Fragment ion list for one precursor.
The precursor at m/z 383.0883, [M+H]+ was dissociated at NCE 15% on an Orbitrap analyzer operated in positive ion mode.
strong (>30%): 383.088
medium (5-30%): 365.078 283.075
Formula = C14H17F3N2O5S
Smiles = NS(=O)(=O)c1ccc(N2CCCC(OCC(F)(F)F)C2)c(C(=O)O)c1
